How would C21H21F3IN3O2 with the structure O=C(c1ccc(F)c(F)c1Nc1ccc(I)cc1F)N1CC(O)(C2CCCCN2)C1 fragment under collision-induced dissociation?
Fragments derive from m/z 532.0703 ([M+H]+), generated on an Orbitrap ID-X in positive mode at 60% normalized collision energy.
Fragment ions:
55.0541 Th / 0.02 [C4H7+]
56.0493 Th / 0.08 [C3H6N+]
84.0805 Th / 0.51 [C5H10N+]
95.0851 Th / 0.02 [C7H11+]
110.0960 Th / 0.04 [C7H12N+]
122.0961 Th / 0.05 [C8H12N+]
157.1332 Th / 0.02 [C8H17N2O+]
221.0446 Th / 0.05 [C12H6F3N+]
229.0334 Th / 0.03 [C13H5F2NO+]
249.0392 Th / 1.00 [C13H6F3NO+]
